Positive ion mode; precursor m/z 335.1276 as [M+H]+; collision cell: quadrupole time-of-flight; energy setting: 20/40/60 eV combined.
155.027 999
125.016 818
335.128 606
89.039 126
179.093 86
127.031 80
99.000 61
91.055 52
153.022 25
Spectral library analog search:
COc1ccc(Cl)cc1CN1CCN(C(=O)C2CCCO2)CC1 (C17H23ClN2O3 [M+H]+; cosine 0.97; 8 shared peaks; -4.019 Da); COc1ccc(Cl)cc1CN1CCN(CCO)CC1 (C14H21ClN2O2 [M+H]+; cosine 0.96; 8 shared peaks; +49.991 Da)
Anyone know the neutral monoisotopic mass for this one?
334.1197
Best-fit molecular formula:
C16H19ClN4O2
Ion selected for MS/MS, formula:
C16H20ClN4O2+
Assigned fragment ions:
155.027 C8H8ClO+, 125.016 C7H6Cl+, 89.039 C7H5+
Canonical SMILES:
COc1ccc(Cl)cc1CN1CCN(C(=O)c2cc[nH]n2)CC1
